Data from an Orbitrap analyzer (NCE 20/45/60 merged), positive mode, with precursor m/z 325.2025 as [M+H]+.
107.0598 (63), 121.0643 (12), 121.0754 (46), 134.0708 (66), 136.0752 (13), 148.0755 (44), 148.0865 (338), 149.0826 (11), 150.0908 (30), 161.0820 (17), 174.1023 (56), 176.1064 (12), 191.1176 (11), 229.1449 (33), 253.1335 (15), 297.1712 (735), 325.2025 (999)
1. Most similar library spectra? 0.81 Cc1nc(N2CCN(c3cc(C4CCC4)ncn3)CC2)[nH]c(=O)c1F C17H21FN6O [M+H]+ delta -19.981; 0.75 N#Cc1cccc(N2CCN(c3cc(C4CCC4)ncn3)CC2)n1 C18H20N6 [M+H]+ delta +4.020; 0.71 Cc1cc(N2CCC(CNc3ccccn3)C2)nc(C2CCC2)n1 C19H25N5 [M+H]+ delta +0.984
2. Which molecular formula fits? C19H24N4O
3. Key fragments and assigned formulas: 297.1712 C17H21N4O+; 148.0865 C8H10N3+; 134.0708 C7H8N3+
4. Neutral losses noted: C2H4 (ethylene) to 297.1712
5. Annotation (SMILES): COc1cccc(N2CCN(c3cc(C4CCC4)ncn3)CC2)c1
